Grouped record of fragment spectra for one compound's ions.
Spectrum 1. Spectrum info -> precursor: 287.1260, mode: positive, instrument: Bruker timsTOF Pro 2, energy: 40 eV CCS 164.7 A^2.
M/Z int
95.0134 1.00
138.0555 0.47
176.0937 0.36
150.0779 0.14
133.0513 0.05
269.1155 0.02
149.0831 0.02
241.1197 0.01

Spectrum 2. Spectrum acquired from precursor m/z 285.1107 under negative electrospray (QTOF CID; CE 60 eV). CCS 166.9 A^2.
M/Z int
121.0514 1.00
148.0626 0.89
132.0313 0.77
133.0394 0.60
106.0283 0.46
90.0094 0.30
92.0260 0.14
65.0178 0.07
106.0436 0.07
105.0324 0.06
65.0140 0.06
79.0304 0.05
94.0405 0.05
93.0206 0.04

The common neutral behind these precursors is 286.1187 from 287.1260 as [M+H]+, 286.1180 from 285.1107 as [M-H]-.
1. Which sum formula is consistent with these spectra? C13H14N6O2
2. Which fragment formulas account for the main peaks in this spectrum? from the [M-H]- precursor, 148.0626 C6H6N5-, 133.0394 C7H5N2O-, 132.0313 C5H2N5-, 121.0514 C5H5N4-, 106.0283 C6H4NO-
3. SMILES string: Cn1ncc2c(NCCNC(=O)c3ccco3)ncnc21
